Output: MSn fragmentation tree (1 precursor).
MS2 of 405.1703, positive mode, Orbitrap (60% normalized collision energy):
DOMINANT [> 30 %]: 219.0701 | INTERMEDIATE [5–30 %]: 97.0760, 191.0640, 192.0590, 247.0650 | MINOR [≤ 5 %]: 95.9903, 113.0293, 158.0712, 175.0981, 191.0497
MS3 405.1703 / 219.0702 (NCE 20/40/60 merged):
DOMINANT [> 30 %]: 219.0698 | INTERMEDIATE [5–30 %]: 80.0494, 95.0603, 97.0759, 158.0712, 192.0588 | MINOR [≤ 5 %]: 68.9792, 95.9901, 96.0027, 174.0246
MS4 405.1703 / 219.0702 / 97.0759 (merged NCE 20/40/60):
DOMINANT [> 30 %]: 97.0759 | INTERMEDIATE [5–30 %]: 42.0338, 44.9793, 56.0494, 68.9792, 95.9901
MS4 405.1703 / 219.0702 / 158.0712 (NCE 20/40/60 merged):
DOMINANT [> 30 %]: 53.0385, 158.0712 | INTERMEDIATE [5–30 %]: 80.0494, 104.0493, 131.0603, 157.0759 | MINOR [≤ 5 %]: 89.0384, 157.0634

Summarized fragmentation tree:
C18H25N6O3S+, minus C8H14N2O3 gives C10H11N4S+, minus C5H2N2S gives C5H9N2+
C18H25N6O3S+, minus C8H14N2O3 gives C10H11N4S+, minus CH3NS gives C9H8N3+
ADDUCT	[M+H]+
FORMULA	C18H24N6O3S
SMILES	CCOC(=O)N1CCN(C(=O)CSc2ccc(-n3nc(C)cc3C)nn2)CC1
